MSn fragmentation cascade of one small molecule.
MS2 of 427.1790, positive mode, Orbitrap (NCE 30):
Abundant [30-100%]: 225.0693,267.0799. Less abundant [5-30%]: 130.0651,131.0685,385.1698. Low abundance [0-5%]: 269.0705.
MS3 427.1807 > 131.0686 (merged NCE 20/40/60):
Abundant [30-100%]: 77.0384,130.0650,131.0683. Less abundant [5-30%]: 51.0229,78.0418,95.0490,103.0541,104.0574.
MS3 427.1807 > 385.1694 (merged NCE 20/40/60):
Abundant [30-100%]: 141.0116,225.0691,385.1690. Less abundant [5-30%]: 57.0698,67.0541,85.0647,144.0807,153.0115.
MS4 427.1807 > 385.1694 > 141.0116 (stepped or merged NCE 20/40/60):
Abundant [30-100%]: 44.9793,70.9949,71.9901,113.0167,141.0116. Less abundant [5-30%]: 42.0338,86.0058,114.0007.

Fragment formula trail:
C22H27N4O3S+ -(C2H2O)-> C20H25N4O2S+ -(C15H20N2O)-> C5H5N2OS+
Q: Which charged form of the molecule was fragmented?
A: [M+H]+
Q: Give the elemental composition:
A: C22H26N4O3S
Q: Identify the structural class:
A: Indoles and derivatives / Indoles
Q: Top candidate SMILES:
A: CC(=O)N(CC1CCCO1)c1nc(C)c(C(=O)NCCc2c[nH]c3ccccc23)s1
